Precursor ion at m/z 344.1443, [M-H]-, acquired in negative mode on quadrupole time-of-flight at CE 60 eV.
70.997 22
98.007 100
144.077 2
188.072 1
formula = C18H23N3O2S
fragments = 98.007 C4H4NS-
smiles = n1c(C)csc1C(C)(C)NC(=O)CNC(=O)c1cc(C)cc(C)c1
